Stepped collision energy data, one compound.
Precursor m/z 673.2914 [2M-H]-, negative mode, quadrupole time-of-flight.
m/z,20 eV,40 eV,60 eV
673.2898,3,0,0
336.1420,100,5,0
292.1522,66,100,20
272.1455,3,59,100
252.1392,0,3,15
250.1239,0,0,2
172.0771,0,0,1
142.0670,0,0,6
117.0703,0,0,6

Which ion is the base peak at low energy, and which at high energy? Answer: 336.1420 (C18H20F2NO3-) and 272.1455 (C17H19FNO-), respectively.
Assign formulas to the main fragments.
336.1420 C18H20F2NO3-; 292.1522 C17H20F2NO-; 272.1455 C17H19FNO-; 252.1392 C17H18NO-
Molecular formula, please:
C18H21F2NO3
Which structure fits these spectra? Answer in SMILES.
O=C(C1CCC(F)(F)CC1)N1CCC(C(=O)O)(c2ccccc2)C1
